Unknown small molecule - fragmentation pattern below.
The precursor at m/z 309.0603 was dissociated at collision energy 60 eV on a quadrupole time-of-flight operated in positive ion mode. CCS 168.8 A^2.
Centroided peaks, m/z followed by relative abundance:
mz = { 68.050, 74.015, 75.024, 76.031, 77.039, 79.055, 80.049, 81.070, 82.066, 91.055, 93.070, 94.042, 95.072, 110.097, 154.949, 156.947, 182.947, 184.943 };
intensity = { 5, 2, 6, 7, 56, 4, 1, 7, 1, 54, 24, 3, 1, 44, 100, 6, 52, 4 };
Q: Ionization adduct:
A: [M+H]+
Q: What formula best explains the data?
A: C14H17BrN2O
Q: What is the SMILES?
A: O=C(NC1CC2CCC1NC2)c1ccccc1Br
